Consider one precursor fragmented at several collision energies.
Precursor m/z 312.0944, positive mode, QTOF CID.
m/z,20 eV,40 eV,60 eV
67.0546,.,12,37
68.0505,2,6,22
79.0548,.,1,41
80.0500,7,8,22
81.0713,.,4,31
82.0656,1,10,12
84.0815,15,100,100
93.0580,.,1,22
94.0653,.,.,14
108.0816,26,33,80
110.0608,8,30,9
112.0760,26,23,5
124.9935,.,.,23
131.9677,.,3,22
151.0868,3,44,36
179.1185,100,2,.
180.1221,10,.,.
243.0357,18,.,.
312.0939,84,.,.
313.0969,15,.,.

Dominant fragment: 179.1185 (C10H15N2O+) at low energy, 84.0815 (C5H10N+) at high energy.
Adduct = [M+H]+
Fragments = 243.0357 C10H12ClN2OS+; 179.1185 C10H15N2O+; 151.0868 C8H11N2O+; 131.9677 C4H3ClNS+; 112.0760 C6H10NO+; 110.0608 C6H8NO+; 108.0816 C7H10N+; 94.0653 C6H8N+
Formula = C14H18ClN3OS
Smiles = O=C(Nc1ccsc1Cl)N1CCC(N2CC=CC2)CC1
Name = N-(2-chlorothiophen-3-yl)-4-(2,5-dihydro-1H-pyrrol-1-yl)piperidine-1-carboxamide
